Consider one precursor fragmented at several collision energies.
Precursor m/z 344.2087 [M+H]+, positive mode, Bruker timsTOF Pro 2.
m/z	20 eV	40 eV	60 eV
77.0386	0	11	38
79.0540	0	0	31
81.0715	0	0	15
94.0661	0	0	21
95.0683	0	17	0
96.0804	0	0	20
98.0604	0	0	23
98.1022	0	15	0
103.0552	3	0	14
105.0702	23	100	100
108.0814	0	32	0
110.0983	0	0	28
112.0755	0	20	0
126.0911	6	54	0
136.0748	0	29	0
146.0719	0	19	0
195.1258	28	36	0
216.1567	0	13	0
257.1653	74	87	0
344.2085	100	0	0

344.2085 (C18H26N5O2+) is most intense at low collision energy but is overtaken by 105.0702 (C8H9+) at high collision energy.
Major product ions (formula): 257.1653 C16H21N2O+; 195.1258 C9H15N4O+; 146.0719 C8H8N3+; 136.0748 C8H10NO+; 126.0911 C7H12NO+; 112.0755 C6H10NO+; 110.0983 C7H12N+; 108.0814 C7H10N+
Formula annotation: C18H25N5O2
Compound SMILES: Cc1ccc(CNC(=O)CN2CCCC(O)(Cn3ccnn3)C2)cc1
